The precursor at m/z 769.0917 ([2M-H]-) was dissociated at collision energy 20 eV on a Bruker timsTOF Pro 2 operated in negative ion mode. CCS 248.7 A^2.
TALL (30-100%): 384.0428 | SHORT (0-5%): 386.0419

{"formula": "C15H16ClN3O5S", "rdbe": "9"}
